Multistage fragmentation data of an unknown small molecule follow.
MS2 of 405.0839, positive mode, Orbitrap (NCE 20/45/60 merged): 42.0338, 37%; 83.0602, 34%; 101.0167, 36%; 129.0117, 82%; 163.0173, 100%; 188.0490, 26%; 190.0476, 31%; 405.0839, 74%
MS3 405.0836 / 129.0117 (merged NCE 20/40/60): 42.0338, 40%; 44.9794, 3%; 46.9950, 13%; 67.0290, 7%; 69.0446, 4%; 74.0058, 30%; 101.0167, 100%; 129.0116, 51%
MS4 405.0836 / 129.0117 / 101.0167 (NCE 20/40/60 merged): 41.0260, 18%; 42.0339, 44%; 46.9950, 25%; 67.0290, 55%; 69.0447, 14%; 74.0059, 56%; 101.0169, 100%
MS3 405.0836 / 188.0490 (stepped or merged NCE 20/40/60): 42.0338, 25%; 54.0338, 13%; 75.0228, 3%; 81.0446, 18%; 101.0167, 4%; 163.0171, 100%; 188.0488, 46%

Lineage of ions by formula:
C15H16F3N4O4S+, minus C11H11F3N2O3 gives C4H5N2OS+, minus CO gives C3H5N2S+
C15H16F3N4O4S+, minus C9H6F3NO2 gives C6H10N3O2S+
ADDUCT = [M+H]+
FORMULA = C15H15F3N4O4S
SMILES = Cn1cnc(S(=O)(=O)NC2CCN(c3cccc(OC(F)(F)F)c3)C2=O)c1
